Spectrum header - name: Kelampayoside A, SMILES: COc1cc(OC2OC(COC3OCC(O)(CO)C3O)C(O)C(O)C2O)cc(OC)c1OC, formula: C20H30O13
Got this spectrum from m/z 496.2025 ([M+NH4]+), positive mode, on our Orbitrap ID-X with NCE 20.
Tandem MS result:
185.0811 / 100 <C9H13O4+>
209.0813 / 24 <C11H13O4+>
281.1026 / 22 <C14H17O6+>
227.0919 / 22 <C11H15O5+>
133.0496 / 11 <C5H9O4+>
115.0391 / 9 <C5H7O3+>
299.1130 / 7 <C14H19O7+>
251.0917 / 5 <C13H15O5+>
